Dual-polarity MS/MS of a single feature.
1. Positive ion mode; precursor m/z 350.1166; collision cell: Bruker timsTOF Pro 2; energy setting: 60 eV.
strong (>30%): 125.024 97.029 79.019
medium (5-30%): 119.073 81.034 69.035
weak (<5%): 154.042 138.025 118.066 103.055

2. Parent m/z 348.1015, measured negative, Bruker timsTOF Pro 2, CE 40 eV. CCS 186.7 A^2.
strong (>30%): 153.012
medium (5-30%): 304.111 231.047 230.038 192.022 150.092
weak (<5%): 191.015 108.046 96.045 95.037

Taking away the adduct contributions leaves 349.1093 from 350.1166 as [M+H]+; 349.1088 from 348.1015 as [M-H]-.
FORMULA: C18H20ClNO4
FRAGMENTS: from the [M+H]+ precursor, 125.024 C6H5O3+; 97.029 C5H5O2+; 81.034 C5H5O+; 79.019 C5H3O+; 69.035 C4H5O+
NAME: 5-{[2-(3-chlorophenyl)-5,5-dimethylmorpholin-4-yl]methyl}furan-2-carboxylic acid
SMILES: CC1(C)COC(c2cccc(Cl)c2)CN1Cc1ccc(C(=O)O)o1
